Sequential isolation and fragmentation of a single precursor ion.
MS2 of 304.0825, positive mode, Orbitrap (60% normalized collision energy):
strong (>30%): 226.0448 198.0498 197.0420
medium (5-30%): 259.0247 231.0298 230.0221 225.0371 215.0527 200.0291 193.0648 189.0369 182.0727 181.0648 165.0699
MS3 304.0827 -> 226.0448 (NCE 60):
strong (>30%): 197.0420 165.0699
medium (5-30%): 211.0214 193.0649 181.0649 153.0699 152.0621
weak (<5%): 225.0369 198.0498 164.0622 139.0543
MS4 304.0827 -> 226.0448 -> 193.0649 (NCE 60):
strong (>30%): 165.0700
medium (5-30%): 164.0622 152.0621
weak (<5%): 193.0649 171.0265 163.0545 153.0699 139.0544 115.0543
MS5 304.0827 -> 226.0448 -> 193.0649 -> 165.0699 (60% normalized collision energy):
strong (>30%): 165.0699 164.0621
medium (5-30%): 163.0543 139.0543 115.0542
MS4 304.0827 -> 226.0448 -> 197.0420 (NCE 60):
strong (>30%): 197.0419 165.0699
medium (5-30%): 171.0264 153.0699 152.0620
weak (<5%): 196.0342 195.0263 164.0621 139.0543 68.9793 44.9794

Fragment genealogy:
C16H18NOS2+ -(C2H8NS)-> C14H10OS+ -(HS)-> C14H9O+ -(CO)-> C13H9+
C16H18NOS2+ -(C2H8NS)-> C14H10OS+ -(CHO)-> C13H9S+
adduct	[M+H]+
formula	C16H17NOS2
smiles	Cc1sc(CN(C)C)c2c1C(=O)c1ccccc1CS2
